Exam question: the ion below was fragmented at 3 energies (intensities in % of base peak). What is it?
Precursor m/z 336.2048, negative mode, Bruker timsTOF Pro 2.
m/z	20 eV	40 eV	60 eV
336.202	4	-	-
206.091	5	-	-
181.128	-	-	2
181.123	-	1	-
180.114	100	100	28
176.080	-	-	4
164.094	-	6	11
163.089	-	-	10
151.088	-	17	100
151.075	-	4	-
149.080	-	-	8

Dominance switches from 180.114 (C9H14N3O-) to 151.088 (C8H11N2O-) across the collision energy range.
ADDUCT: [M-H]-
FORMULA: C16H27N5O3
SMILES: CCc1n[nH]c(=O)c(CNC(=O)NCCN2CCOCC2)c1CC
